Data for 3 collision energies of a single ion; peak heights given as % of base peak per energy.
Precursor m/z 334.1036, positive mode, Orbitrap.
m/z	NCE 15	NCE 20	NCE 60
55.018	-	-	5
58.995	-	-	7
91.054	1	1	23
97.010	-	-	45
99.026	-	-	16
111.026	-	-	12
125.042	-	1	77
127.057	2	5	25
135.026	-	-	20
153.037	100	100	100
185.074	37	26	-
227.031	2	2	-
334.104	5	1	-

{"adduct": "[M+H]+", "formula": "C16H19N3OS2", "smiles": "C(=S)(NCc1ccccc1)NNC(=O)c1csc(C)c1CC"}
